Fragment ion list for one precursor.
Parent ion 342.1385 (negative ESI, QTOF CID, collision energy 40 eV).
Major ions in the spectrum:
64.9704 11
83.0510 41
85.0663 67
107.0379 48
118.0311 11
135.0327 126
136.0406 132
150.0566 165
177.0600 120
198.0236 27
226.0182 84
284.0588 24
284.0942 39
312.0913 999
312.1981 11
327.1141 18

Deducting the [M-H]- adduct from the precursor gives 342.1385 + 1.0073 = 343.1458 Da.
49 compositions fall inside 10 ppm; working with C16H25NO5S (+1.3 ppm; RDBE 5).
The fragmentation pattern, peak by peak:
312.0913 C14H18NO5S-, loss of C2H6
226.0182 C9H8NO4S-, loss of C7H16O
177.0600 C7H13O3S-, loss of C9H11NO2
150.0566 C8H8NO2-, loss of C8H16O3S
85.0663 C5H9O-, loss of C11H15NO4S
Fragment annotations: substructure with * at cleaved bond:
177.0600 *S(=O)(=O)CCOCC1CCC1
85.0663 *OCC1CCC1
On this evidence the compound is 2-(cyclobutylmethoxy)-N-(4,5-dimethoxy-2-methylphenyl)ethane-1-sulfonamide (C16H25NO5S), SMILES COc1cc(C)c(NS(=O)(=O)CCOCC2CCC2)cc1OC.
